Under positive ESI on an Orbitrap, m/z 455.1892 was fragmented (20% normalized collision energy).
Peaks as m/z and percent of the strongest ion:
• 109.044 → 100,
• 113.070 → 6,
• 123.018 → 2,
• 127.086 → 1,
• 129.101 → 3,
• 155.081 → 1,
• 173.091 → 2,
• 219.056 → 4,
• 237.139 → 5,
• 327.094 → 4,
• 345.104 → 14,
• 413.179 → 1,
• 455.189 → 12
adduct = [M+H]+
neutral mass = 454.1816
precursor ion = C24H25F2N4O3+
formula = C24H24F2N4O3
smiles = CC(=O)N1CCN(C(=O)c2cn(Cc3ccc(F)cc3)nc2OCc2ccc(F)cc2)CC1
